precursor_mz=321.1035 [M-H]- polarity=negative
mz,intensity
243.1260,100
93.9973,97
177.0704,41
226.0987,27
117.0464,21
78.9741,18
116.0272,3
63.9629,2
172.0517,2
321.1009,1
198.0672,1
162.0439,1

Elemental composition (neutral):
C14H18N4O3S
Which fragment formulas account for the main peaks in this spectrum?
243.1260 C13H15N4O-, 226.0987 C13H12N3O-, 177.0704 C6H13N2O2S-, 117.0464 C7H5N2-, 93.9973 CH4NO2S-
Groups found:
amide, sulfonamide, benzene ring, piperidine, pyrazole
Structural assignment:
CS(=O)(=O)NC1CCCN(C(=O)c2n[nH]c3ccccc23)C1
What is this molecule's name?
N-[1-(1H-indazole-3-carbonyl)piperidin-3-yl]methanesulfonamide
Instrument:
Bruker timsTOF Pro 2
Which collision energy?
40 eV
CCS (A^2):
171.9
